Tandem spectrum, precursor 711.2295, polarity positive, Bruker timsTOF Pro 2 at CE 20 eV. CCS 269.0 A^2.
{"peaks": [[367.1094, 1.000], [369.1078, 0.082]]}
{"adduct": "[2M+Na]+", "formula": "C18H20N2O3S", "precursor_ion": "C36H40N4NaO6S2+"}
